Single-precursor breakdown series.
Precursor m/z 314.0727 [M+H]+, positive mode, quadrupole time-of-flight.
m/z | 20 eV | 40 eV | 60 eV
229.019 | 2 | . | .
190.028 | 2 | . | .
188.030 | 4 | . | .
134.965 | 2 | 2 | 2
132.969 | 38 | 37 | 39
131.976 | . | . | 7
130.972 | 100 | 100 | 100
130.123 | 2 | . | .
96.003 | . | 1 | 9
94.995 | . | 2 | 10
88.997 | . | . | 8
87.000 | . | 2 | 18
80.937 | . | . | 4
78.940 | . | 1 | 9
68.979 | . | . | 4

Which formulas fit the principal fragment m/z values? 130.972 C5H4ClS+; 94.995 C5H3S+
Identify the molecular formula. C13H16ClN3O2S
Structure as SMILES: Cc1cc(NC(=O)C(C)N(C)Cc2ccc(Cl)s2)on1
Any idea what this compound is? 2-{[(5-chlorothiophen-2-yl)methyl](methyl)amino}-N-(3-methyl-1,2-oxazol-5-yl)propanamide
